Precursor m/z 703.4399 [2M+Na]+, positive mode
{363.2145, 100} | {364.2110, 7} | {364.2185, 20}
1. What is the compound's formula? C20H28N4O
2. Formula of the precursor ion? C40H56N8NaO2+
3. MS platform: Bruker timsTOF Pro 2
4. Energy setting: 40 eV
5. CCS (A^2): 273.0
